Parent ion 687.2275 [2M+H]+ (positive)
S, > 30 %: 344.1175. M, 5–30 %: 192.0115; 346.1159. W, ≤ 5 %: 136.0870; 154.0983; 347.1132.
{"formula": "C16H17N5O2S", "fragments": "344.1175 C16H18N5O2S+, 192.0115 C9H6NO2S+, 136.0870 C7H10N3+", "smiles": "Cc1nnc2n1CC(NC(=O)c1ccc3c(c1)NC(=O)CS3)CC2", "instrument": "Bruker timsTOF Pro 2", "collision_energy": "stepped 20/40/60 eV", "ccs": "235.3"}
